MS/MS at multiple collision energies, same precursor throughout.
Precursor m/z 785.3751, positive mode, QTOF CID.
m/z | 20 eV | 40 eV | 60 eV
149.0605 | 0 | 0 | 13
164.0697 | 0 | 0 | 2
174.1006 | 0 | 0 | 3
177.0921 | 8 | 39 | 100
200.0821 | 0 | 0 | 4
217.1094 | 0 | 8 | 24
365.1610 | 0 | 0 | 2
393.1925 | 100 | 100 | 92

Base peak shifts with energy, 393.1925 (C22H25N4O3+) first, then 177.0921 (C11H13O2+) at the top of the ramp.
ADDUCT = [2M+H]+
FRAGMENTS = 393.1925 C22H25N4O3+, 217.1094 C11H13N4O+, 177.0921 C11H13O2+, 149.0605 C9H9O2+
FORMULA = C22H24N4O3
SMILES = CCOc1ccc2c(c1)C(NC(=O)c1ccc(-c3n[nH]c(CC)n3)cc1)CCO2
NAME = N-(6-ethoxy-3,4-dihydro-2H-1-benzopyran-4-yl)-4-(5-ethyl-1H-1,2,4-triazol-3-yl)benzamide
